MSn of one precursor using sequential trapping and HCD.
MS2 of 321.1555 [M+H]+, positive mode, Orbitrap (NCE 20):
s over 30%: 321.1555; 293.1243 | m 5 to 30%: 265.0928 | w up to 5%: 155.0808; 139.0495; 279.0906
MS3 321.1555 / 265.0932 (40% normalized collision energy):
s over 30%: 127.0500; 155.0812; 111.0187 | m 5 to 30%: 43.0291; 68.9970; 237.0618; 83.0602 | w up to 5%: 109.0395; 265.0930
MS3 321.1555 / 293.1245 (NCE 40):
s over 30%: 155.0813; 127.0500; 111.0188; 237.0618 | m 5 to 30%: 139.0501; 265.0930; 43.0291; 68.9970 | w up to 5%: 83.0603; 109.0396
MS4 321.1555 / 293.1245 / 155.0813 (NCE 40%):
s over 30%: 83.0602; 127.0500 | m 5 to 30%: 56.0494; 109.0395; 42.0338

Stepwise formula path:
C15H21N4O4+, minus C4H8 gives C11H13N4O4+
C15H21N4O4+, minus C2H4 gives C13H17N4O4+, minus C6H6N2O2 gives C7H11N2O2+
Q: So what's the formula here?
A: C15H20N4O4
Q: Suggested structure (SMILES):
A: CCOC(=O)c1cnn(-c2nc(OCC)cc(OCC)n2)c1C
